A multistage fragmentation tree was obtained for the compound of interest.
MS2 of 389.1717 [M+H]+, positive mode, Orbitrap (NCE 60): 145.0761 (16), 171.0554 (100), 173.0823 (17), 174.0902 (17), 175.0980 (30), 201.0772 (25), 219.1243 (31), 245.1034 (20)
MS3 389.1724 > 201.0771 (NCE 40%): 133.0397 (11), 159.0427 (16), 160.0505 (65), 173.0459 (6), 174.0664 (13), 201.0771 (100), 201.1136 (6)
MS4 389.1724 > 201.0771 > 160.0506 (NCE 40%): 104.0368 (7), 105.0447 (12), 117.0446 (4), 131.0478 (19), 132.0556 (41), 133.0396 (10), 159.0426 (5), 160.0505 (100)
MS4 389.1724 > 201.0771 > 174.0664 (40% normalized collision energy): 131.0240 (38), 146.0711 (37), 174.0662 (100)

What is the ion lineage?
C21H21N6O2+ -(C11H12N2O)-> C10H9N4O+ -(C2H3N)-> C8H6N3O+
C21H21N6O2+ -(C11H12N2O)-> C10H9N4O+ -(CHN)-> C9H8N3O+
formula: C21H20N6O2
smiles: O=C(Nc1ccc2nc(N3CCOCC3)[nH]c2c1)c1cn[nH]c1-c1ccccc1
